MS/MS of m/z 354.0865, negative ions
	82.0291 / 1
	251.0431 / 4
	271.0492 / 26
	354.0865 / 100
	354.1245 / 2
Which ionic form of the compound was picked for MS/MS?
[M-H]-
Suggest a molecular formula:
C16H13F4N3O2
Deduce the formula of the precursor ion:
C16H12F4N3O2-
Write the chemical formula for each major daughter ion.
271.0492 C15H6F3N2-
Going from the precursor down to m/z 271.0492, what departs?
CH6FNO2
2D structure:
NC1(C(=O)Nc2ccc(Oc3ccc(C(F)(F)F)cn3)c(F)c2)CC1
MS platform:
Orbitrap ID-X
Which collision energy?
NCE 20
